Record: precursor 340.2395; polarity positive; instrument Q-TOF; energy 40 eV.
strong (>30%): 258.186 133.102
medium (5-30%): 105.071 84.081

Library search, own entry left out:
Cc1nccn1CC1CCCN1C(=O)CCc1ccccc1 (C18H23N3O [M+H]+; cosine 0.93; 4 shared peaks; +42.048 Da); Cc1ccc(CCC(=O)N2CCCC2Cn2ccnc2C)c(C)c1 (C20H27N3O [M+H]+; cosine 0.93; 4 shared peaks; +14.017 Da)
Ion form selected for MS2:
[M+H]+
Possible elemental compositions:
C19H34NO2P (-1.5 ppm), C21H29N3O (+3.4 ppm), C16H35FNO3P (-4.8 ppm); 17 CHNOPSFCl formulas within 10 ppm
Candidate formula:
C21H29N3O
Write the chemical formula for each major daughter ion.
258.186 C17H24NO+; 133.102 C10H13+; 105.071 C8H9+; 84.081 C5H10N+
Best-matching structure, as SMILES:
Cc1nccn1CC1CCCN1C(=O)CCc1ccc(C(C)C)cc1
